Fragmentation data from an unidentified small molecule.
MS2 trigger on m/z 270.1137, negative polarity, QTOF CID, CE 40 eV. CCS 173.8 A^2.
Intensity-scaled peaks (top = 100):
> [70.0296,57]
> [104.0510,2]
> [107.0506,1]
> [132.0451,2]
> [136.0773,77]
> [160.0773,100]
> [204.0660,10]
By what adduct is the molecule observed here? [M-H]-. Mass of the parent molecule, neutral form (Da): 271.1208. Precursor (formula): C16H16NO3-. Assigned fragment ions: 160.0773 C10H10NO-, 136.0773 C8H10NO-, 70.0296 C3H4NO-. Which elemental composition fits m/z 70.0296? C3H4NO-. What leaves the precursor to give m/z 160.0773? C6H6O2. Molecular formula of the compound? C16H17NO3. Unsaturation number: 9. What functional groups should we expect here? carboxylic acid; amide; benzene ring. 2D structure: O=C(O)c1cccc(CNC(=O)C2CC3C=CC2C3)c1.
